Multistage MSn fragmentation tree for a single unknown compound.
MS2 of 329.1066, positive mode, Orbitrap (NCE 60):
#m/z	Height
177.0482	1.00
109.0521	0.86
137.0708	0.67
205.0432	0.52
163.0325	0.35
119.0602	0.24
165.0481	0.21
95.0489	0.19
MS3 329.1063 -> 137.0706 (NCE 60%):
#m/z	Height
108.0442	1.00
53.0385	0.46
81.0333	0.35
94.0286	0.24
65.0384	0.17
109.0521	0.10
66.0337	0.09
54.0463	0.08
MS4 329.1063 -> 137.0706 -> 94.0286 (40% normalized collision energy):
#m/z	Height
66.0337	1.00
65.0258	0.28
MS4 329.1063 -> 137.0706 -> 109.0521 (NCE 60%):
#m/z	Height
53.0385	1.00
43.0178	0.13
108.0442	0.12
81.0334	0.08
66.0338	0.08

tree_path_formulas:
C16H17N4O2S+ -(C9H8N2OS)-> C7H9N2O+ -(C2H5N)-> C5H4NO+
C16H17N4O2S+ -(C9H8N2OS)-> C7H9N2O+ -(CH2N)-> C6H7NO+
1. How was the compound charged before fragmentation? [M+H]+
2. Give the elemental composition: C16H16N4O2S
3. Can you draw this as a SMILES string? c1cccc2nc(SCC(=O)NN=Cc3ccc(C)o3)n(C)c12
